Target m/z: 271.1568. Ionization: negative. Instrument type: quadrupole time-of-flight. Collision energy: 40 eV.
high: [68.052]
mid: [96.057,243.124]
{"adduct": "[M-H]-", "neutral_mass": "272.1637", "formula": "C15H20N4O", "fragments": "243.124 C13H15N4O-; 96.057 C4H6N3-; 68.052 C4H6N-", "smiles": "CCn1nncc1C(=O)NC(C)(C)c1cccc(C)c1", "name": "1-ethyl-N-[2-(3-methylphenyl)propan-2-yl]-1H-1,2,3-triazole-5-carboxamide"}
